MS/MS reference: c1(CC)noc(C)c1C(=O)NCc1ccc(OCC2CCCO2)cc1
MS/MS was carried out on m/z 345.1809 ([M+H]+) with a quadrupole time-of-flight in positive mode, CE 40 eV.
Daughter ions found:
MAJOR, over 30%: 147.081 119.086 121.065 91.054
MODERATE, 5 to 30%: 145.065 107.049 138.055 204.059 105.070 83.049 117.070 129.071 109.065 132.057 96.044 145.101 85.065
MINOR, up to 5%: 145.026
